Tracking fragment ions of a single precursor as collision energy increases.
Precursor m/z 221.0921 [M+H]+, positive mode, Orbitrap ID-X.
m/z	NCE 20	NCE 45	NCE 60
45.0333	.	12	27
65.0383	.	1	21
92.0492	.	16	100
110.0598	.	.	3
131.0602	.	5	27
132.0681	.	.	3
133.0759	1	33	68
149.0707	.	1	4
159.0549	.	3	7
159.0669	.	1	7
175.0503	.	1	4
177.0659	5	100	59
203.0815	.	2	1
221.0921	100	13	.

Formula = C11H12N2O3
Smiles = Cc1nc2cc(C(=O)O)ccc2n1CCO
